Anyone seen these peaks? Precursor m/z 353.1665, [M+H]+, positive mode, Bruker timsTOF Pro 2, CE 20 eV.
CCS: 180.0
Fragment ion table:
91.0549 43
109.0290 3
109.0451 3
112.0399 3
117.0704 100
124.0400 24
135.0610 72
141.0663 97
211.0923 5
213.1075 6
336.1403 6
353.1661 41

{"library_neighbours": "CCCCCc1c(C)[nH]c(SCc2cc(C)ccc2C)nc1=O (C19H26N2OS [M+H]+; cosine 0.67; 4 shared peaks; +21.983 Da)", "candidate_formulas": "C21H21FN2O2 (+1.5 ppm), C13H26ClFN6S (-5.7 ppm), C19H20F4N2 (+8.4 ppm), C18H22F6 (-9.5 ppm), C13H22F2N4O5 (+9.6 ppm); 59 CHNOPSFCl formulas within 10 ppm", "formula": "C21H21FN2O2", "smiles": "NCc1cc(C(=O)NC(CCc2cccc(F)c2)c2ccccc2)co1", "name": "5-(aminomethyl)-N-[3-(3-fluorophenyl)-1-phenylpropyl]furan-3-carboxamide"}
